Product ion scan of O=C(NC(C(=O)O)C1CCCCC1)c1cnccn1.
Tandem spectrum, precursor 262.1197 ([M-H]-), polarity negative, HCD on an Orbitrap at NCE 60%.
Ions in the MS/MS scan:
41.9980	43	CNO-
79.0296	100	C4H3N2-
81.0452	5	C4H5N2-
95.0245	38
106.0658	11
107.0245	6	C5H3N2O-
108.0813	27	C7H10N-
116.0499	4
123.0194	16
161.1075	4
163.1232	4
175.1233	4
190.1340	5	C11H16N3-
218.1293	10	C12H16N3O-
